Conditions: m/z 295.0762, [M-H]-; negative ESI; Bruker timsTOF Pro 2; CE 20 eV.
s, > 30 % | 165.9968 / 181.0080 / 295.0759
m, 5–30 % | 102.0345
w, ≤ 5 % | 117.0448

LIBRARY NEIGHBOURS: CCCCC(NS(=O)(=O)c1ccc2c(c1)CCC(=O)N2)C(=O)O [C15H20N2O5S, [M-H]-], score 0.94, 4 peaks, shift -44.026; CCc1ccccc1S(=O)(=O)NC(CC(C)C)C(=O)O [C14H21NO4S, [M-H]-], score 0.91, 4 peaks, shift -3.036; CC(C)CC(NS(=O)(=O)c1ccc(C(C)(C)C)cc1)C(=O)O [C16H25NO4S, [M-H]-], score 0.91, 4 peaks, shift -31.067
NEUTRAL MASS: 296.0831
FORMULA: C13H16N2O4S
FRAGMENTS: 181.0080 C7H5N2O2S-, 165.9968 C7H4NO2S-, 102.0345 C7H4N-
GROUPS: carboxylic acid, nitrile, sulfonamide, benzene ring
SMILES: CC(C)CC(NS(=O)(=O)c1cccc(C#N)c1)C(=O)O
